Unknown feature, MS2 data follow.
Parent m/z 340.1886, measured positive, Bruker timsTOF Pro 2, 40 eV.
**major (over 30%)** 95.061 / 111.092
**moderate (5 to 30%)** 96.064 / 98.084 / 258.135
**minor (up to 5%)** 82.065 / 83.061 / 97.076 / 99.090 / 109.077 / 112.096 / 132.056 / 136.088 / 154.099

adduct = [M+H]+
formula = C17H21N7O
groups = tertiary amine, pyridine, piperazine, imidazole
smiles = c1cnc(CN2CCN(Cc3nc(-c4cccnc4)no3)CC2)n1C
